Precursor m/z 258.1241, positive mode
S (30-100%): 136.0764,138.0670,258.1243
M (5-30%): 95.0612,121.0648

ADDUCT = [M+H]+
FORMULA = C14H15N3O2
FRAGMENTS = 138.0670 C6H8N3O+; 136.0764 C8H10NO+; 121.0648 C8H9O+; 95.0612 C5H7N2+
GROUPS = amide; furan
NAME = 5-methyl-N-(4,5,6,7-tetrahydro-1-benzofuran-4-yl)pyrazine-2-carboxamide
SMILES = Cc1cnc(C(=O)NC2CCCc3occc32)cn1
INSTRUMENT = Bruker timsTOF Pro 2
COLLISION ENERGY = 20 eV
CCS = 169.4
